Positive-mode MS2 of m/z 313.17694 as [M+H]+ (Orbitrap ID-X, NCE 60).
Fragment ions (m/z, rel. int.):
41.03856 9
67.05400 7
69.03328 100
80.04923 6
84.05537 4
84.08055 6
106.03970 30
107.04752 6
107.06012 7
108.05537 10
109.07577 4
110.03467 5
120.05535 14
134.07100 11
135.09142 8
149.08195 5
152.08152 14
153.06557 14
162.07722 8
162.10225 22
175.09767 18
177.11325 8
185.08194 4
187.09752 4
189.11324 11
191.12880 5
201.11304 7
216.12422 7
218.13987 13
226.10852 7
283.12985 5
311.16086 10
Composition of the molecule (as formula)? C16H20N6O
Which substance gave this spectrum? N-{1-[5-(PIPERIDIN-1-YL)PYRIMIDIN-4-YL]-1H-PYRAZOL-4-YL}CYCLOPROPANECARBOXAMIDE
Connectivity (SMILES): O=C(Nc1cnn(-c2ncncc2N2CCCCC2)c1)C1CC1
